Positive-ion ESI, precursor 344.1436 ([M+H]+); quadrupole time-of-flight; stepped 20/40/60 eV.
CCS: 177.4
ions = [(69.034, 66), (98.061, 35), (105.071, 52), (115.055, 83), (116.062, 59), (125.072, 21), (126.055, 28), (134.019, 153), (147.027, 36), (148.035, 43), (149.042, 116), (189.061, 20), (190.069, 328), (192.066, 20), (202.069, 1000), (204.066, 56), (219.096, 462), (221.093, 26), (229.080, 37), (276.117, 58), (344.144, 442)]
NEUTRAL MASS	343.1354
FORMULA	C18H21N3O2S
FRAGMENTS	276.117 C14H18N3OS+, 229.080 C13H13N2S+, 219.096 C12H15N2S+, 202.069 C12H12NS+, 190.069 C11H12NS+, 98.061 C5H8NO+, 69.034 C4H5O+
SMILES	Cc1sc(CCNC(=O)CNC(=O)C2CC2)nc1-c1ccccc1
